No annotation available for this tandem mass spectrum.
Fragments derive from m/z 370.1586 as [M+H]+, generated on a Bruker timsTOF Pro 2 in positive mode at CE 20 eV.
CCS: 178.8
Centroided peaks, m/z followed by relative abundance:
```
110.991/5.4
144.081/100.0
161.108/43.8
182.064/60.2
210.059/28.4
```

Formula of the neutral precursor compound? C20H23N3O2S
Candidate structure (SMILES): CC(C)C(NC(=O)c1cccs1)C(=O)NCCc1c[nH]c2ccccc12
